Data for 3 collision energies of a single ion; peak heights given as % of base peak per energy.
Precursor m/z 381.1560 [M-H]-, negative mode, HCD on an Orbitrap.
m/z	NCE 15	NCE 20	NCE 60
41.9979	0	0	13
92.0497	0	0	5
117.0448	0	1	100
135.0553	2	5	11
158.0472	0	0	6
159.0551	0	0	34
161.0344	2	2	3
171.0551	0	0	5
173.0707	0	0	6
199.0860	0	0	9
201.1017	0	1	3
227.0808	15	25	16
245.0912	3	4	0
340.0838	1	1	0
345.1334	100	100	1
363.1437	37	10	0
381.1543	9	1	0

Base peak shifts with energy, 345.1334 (C20H17N4O2-) first, then 117.0448 (C7H5N2-) at the top of the ramp.
Fragments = 363.1437 C20H19N4O3-; 345.1334 C20H17N4O2-; 227.0808 C13H11N2O2-; 159.0551 C9H7N2O-; 135.0553 C7H7N2O-; 117.0448 C7H5N2-; 41.9979 CNO-
Formula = C20H22N4O4
Smiles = NC(=O)c1ccccc1NC(=O)CCCCC(=O)Nc1ccccc1C(N)=O
